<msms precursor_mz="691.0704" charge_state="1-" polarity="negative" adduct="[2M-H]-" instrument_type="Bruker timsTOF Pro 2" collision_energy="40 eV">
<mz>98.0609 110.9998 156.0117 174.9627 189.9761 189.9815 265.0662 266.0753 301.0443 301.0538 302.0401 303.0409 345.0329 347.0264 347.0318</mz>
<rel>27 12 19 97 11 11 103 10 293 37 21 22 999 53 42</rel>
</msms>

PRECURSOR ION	C26H29Cl2N4O10S2-
FRAGMENTS	174.9627 C6H4ClO2S-
FORMULA	C13H15ClN2O5S
SMILES	NC(=O)C1CCCN(S(=O)(=O)c2ccc(C(=O)O)cc2Cl)C1
NAME	4-[(3-carbamoylpiperidin-1-yl)sulfonyl]-3-chlorobenzoic acid
